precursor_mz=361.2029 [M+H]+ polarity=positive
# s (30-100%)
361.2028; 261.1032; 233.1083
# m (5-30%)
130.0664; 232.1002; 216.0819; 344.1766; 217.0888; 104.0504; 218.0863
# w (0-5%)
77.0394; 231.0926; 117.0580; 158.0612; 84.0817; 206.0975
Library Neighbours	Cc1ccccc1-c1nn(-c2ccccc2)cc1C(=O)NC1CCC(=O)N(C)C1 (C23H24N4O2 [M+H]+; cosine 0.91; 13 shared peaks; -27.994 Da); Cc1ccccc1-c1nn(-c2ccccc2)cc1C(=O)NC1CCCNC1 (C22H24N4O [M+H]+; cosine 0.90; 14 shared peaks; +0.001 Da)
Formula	C22H24N4O
Rdbe	13
Smiles	Cc1ccccc1-c1nn(-c2ccccc2)cc1C(=O)NCC1CCCN1
Instrument	Bruker timsTOF Pro 2
Collision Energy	20/40/60 eV combined
Ccs	195.6
